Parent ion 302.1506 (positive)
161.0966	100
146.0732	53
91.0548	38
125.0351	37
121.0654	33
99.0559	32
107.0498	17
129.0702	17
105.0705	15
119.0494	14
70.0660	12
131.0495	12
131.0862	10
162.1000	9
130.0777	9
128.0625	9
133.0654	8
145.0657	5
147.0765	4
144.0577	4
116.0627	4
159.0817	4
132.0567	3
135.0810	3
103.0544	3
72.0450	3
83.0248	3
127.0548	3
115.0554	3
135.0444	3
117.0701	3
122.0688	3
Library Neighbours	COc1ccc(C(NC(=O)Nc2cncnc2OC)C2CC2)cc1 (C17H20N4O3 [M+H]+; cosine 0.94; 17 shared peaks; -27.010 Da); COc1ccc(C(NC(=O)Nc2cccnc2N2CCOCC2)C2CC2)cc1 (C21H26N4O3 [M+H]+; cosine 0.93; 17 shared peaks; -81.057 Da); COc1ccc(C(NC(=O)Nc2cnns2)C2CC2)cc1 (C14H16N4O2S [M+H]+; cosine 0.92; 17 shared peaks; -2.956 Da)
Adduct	[M+H]+
Formula	C16H19N3O3
Diagnostic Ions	91.0548 = benzyl/tropylium; 70.0660 = pyrrolinium (proline/pyrrolidine immonium)
Smiles	COc1ccc(C2CCCN2C(=O)Nc2cc(C)on2)cc1
Instrument	Bruker timsTOF Pro 2
Collision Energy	40 eV
Ccs	168.4
